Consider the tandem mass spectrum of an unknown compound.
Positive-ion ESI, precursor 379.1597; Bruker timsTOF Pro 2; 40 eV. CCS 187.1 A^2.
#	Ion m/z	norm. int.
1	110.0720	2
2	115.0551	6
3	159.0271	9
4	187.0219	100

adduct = [M+H]+
formula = C21H22N4OS
name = N-methyl-N-[1-(3-phenylthiophene-2-carbonyl)piperidin-4-yl]pyridazin-3-amine
smiles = CN(c1cccnn1)C1CCN(C(=O)c2sccc2-c2ccccc2)CC1
